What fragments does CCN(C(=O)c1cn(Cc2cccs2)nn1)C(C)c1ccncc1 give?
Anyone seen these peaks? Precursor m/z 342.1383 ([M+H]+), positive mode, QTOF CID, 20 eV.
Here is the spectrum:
97.0111 365
146.0832 26
149.1084 106
150.1156 60
203.1188 164
215.0646 32
216.1136 212
217.1219 306
241.0792 203
243.0599 163
243.0953 384
263.0983 44
269.0723 36
299.1124 85
314.1329 776
342.1388 999
Collision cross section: 275.0
